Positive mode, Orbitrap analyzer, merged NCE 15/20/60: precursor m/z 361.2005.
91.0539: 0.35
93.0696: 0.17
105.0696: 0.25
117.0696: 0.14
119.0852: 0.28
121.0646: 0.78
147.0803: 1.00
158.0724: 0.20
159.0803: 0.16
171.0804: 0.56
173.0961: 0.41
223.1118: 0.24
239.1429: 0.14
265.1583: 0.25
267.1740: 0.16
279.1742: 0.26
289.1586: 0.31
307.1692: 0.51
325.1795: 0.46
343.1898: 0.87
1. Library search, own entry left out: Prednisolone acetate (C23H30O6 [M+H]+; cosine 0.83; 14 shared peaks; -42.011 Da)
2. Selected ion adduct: [M+H]+
3. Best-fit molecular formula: C21H28O5
4. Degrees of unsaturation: 8
5. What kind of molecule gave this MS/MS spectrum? Lipids and lipid-like molecules > Steroids and steroid derivatives > Hydroxysteroids
6. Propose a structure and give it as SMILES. CC12C=CC(=O)C=C1CCC1C2C(O)CC2(C)C1CCC2(O)C(=O)CO
7. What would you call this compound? prednisolone
